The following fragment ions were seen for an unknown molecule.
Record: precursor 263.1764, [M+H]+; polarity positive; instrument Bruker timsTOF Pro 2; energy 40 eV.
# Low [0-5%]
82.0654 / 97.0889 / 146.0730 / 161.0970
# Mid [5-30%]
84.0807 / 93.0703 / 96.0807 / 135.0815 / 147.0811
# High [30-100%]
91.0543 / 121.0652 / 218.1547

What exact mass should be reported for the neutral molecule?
262.1681
PRECURSOR_FORMULA:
C15H23N2O2+
Observed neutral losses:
CH3NO (formamide (or NH3 + CO)) to 218.1547
Substructure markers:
91.0543 = benzyl/tropylium, 84.0807 = tetrahydropyridinium (piperidine type)
What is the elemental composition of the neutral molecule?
C15H22N2O2
Sum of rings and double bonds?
6
Predicted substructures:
amide; methoxy; tertiary amine; benzene ring; piperidine
What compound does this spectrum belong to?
2-{3-[(2-methoxyphenyl)methyl]piperidin-1-yl}acetamide
Please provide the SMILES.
COc1ccccc1CC1CCCN(CC(N)=O)C1
